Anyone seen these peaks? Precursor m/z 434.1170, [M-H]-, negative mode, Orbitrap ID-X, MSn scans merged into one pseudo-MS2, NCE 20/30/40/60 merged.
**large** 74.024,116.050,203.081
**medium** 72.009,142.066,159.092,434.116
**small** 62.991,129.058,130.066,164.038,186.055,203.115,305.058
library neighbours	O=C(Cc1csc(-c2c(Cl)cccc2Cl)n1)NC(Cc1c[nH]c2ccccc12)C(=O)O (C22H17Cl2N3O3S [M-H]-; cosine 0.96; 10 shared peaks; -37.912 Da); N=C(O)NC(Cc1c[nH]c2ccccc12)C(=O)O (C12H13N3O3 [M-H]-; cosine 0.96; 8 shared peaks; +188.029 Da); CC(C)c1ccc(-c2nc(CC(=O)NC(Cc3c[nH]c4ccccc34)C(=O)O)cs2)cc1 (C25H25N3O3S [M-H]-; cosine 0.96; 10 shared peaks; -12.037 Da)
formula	C23H21N3O4S
fragments	203.081 C11H11N2O2-, 159.092 C10H11N2-, 116.050 C8H6N-, 74.024 C2H4NO2-, 72.009 C2H2NO2-
diagnostic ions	74.024 = glycinate
smiles	COc1cccc(-c2nc(CC(=O)NC(Cc3c[nH]c4ccccc34)C(=O)O)cs2)c1
